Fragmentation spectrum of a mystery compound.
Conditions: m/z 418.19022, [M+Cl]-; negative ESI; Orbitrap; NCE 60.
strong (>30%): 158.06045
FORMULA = C22H29N3O3
SMILES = O=C(Cn1ccc(=O)c2ccccc21)NCC1(N2CCOCC2)CCCCC1
